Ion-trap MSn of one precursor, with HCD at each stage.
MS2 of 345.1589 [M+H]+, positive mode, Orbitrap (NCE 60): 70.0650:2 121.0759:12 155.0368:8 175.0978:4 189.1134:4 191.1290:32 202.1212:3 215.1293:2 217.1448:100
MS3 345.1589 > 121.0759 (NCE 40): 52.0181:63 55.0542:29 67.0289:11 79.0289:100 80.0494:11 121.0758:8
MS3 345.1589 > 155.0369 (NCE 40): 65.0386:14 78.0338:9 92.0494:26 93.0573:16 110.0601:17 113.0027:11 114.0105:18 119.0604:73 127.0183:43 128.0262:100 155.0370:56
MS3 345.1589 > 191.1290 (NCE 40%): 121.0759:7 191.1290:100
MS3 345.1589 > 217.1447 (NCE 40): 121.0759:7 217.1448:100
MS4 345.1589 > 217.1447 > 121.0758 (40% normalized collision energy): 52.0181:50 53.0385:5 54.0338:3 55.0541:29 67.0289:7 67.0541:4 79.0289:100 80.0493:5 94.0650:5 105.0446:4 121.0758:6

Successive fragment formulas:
C17H22ClN6+ -(C10H13ClN4)-> C7H9N2+
C17H22ClN6+ -(C10H14N4)-> C7H8ClN2+
C17H22ClN6+ -(C7H7ClN2)-> C10H15N4+
C17H22ClN6+ -(C5H5ClN2)-> C12H17N4+ -(C5H8N2)-> C7H9N2+
- Provide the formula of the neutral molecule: C17H21ClN6
- Deduced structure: Clc1cnccc1N1CCN(c2cc(N3CCCC3)ncn2)CC1
- Identify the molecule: 4-[4-(3-CHLOROPYRIDIN-4-YL)PIPERAZIN-1-YL]-6-(PYRROLIDIN-1-YL)PYRIMIDINE
